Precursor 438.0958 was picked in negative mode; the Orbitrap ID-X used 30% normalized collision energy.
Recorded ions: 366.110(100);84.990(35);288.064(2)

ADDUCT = [M-H]-
FORMULA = C24H16F3NO4
SMILES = O=C(O)C(=O)c1cn(Cc2ccccc2)c2ccc(-c3ccc(OC(F)(F)F)cc3)cc12
NAME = Tiplaxtinin
